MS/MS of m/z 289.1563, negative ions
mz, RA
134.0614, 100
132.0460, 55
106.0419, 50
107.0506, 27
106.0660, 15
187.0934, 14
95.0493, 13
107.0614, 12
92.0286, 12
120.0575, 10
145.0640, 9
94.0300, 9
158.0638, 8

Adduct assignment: [M-H]-. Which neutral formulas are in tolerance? C16H22N2O3 (+1.8 ppm), C14H24F2N2S (+2.6 ppm), C11H22F4N2O2 (+6.3 ppm), C16H25ClF2 (+7.9 ppm), C13H26N2O3S (-9.8 ppm); 14 CHNOPSFCl formulas within 10 ppm. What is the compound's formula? C16H22N2O3. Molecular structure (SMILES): COc1cc(C)cc(CNC(=O)C2CC(C)CC(=O)N2)c1. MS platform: Bruker timsTOF Pro 2. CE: 60 eV. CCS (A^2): 177.2.
